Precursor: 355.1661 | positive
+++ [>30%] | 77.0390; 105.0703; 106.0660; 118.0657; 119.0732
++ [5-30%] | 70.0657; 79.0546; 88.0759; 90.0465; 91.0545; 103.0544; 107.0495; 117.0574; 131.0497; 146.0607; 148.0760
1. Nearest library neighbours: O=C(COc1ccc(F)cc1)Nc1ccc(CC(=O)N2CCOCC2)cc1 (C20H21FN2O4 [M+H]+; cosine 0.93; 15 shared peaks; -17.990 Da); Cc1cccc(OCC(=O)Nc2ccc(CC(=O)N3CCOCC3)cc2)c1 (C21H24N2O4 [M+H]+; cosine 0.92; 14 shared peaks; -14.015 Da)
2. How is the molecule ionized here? [M+H]+
3. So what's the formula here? C20H22N2O4
4. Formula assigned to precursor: C20H23N2O4+
5. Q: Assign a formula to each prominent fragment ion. 119.0732 C8H9N+, 118.0657 C8H8N+, 77.0390 C6H5+
6. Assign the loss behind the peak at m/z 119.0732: C12H14NO4
7. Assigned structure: O=C(COc1ccccc1)Nc1ccc(CC(=O)N2CCOCC2)cc1
8. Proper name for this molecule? N-{4-[2-(morpholin-4-yl)-2-oxoethyl]phenyl}-2-phenoxyacetamide
9. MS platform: Bruker timsTOF Pro 2
10. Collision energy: 60 eV
11. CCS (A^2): 197.8
